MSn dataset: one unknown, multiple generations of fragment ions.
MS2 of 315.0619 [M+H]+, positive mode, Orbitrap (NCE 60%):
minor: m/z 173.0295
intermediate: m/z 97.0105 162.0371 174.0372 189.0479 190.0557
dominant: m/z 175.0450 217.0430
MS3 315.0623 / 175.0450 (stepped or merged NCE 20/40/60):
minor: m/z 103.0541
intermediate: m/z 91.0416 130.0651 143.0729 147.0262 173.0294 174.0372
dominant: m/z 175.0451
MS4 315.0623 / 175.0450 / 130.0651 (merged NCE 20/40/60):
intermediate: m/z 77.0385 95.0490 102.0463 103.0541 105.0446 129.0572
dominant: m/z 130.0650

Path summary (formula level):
C16H15N2OS2+, minus C6H6NOS gives C10H9NS+, minus CHS gives C9H8N+
1. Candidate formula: C16H14N2OS2
2. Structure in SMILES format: O=C(Cc1ccsc1)NCc1ccnc(-c2cccs2)c1
